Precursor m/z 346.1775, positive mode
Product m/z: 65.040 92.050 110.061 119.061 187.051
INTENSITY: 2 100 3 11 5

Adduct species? [M+H]+
Candidate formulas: C17H28ClNO4 (-1.3 ppm), C18H23N3O4 (+4.0 ppm), C13H24ClN7O2 (+6.4 ppm), C13H21F2N7O2 (-6.5 ppm), C11H20FN9O3 (+8.4 ppm); 48 CHNOPSFCl formulas within 10 ppm
Composition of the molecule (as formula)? C18H23N3O4
Which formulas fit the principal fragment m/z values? 187.051 C10H7N2O2+, 119.061 C7H7N2+, 92.050 C6H6N+
Please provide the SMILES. COCC1CN(C(=O)c2cnc3cc(C)ccn3c2=O)CC(C)(C)O1
MS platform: Bruker timsTOF Pro 2
CE: 60 eV
Collision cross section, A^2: 181.9
